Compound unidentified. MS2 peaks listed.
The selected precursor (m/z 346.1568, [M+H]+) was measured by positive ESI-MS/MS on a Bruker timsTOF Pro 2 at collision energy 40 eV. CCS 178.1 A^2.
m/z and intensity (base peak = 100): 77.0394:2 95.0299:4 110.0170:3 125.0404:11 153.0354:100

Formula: C18H20FN3O3
Smiles: c1(C(=O)N2CC3CCCC3(c3nnc(C)o3)C2)cccc(OC)c1F
